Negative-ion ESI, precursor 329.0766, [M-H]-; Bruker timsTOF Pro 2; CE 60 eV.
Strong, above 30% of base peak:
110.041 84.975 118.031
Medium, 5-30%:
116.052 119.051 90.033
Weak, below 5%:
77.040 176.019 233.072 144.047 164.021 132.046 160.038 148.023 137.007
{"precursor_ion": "C17H14FN2O2S-", "formula": "C17H15FN2O2S", "rdbe": "11", "groups": "amide, thioether, benzene ring, aryl fluoride", "smiles": "O=C(Nc1ccccc1F)C1CSCN1C(=O)c1ccccc1"}
